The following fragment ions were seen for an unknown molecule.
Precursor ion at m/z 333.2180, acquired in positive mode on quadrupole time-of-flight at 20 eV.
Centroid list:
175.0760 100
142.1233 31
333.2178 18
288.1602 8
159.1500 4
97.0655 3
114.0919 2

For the [M+H]+ case the neutral comes to 333.2180 - 1.0073 = 332.2107 Da.
For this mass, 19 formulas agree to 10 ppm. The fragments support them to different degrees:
C12H28N8OS +0.1 ppm, 100%
C19H28N2O3 +2.2 ppm, 100%
C9H26F2N8O3 +3.4 ppm, 76%
C14H29ClN6O +4.8 ppm, 100%
Candidate C19H28N2O3 preferred (+2.2 ppm, RDBE 7); candidates such as C12H28N8OS achieve the same coverage only with more heteroatom kinds.
Product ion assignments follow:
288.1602 C17H22NO3+, loss of dimethylamine or ethylamine (C2H7N)
175.0760 C11H11O2+, loss of C8H18N2O
159.1500 C8H19N2O+, loss of C11H10O2
142.1233 C8H16NO+, loss of C11H13NO2
The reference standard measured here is 4-({[1-(7-methoxy-1-benzofuran-2-yl)ethyl]amino}methyl)-N,N-dimethyloxan-4-amine, C19H28N2O3, COc1cccc2cc(C(C)NCC3(N(C)C)CCOCC3)oc12.
